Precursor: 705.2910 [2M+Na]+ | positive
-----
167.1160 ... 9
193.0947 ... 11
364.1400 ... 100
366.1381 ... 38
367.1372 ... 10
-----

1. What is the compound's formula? C16H24ClN3O3
2. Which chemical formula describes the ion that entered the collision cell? C32H48Cl2N6NaO6+
3. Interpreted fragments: 193.0947 C8H14N2NaO2+, 167.1160 C7H16N2NaO+
4. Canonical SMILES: C(C)(C)(C)NC(=O)C(C)NC(=O)NCc1ccc(Cl)cc1OC
5. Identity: N-tert-butyl-2-({[(4-chloro-2-methoxyphenyl)methyl]carbamoyl}amino)propanamide
6. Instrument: Bruker timsTOF Pro 2
7. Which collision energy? 60 eV
8. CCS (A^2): 262.3
